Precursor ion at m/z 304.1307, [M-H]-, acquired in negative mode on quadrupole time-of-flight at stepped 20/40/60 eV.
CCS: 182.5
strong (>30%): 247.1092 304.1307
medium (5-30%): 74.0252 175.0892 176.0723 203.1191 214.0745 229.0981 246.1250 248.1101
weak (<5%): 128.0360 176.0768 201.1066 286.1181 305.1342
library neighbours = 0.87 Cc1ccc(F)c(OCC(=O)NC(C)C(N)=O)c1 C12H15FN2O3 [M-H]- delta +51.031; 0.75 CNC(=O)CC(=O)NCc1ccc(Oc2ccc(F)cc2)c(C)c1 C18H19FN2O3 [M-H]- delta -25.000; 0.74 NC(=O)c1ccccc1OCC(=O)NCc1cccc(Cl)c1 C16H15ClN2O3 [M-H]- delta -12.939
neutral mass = 305.1376
candidate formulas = C15H19N3O4 (+1.4 ppm), C12H20FN3O5 (-2.4 ppm), C9H20N7O3P (+4.8 ppm); 26 CHNOPSFCl formulas within 10 ppm
formula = C15H19N3O4
smiles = CC(NC(=O)COc1ccc(N2CCCC2=O)cc1)C(N)=O
